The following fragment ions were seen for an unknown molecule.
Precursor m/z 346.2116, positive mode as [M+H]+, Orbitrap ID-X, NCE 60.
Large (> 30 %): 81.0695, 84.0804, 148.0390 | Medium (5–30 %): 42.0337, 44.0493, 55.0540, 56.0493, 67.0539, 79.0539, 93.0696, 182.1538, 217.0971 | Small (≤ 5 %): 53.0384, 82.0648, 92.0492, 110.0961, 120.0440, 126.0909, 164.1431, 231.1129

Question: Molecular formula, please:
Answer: C19H27N3O3
Question: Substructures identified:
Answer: amide; alcohol; tertiary amine; benzene ring; piperidine
Question: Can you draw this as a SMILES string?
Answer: C1CC(NC(=O)c2cccc(C(N)=O)c2)CCN1C1CCCCC1O
